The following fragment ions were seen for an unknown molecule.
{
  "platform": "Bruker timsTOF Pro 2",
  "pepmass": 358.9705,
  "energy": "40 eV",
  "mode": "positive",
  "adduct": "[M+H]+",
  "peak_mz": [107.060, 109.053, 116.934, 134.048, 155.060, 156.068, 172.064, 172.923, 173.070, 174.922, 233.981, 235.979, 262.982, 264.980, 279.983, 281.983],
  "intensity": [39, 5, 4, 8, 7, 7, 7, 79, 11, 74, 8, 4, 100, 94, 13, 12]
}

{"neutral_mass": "357.9623", "precursor_ion": "C12H12BrN2O4S+", "fragments": "262.982 C11H8BrN2O+; 173.070 C10H9N2O+; 172.923 C5H2BrO2+; 134.048 C7H6N2O+; 107.060 C6H7N2+", "formula": "C12H11BrN2O4S", "rdbe": "8", "groups": "amide; aniline nitrogen; sulfonamide; benzene ring; furan; aryl bromide", "smiles": "c1cccc(NS(C)(=O)=O)c1NC(=O)c1ccc(Br)o1", "name": "5-bromo-N-(2-methanesulfonamidophenyl)furan-2-carboxamide"}
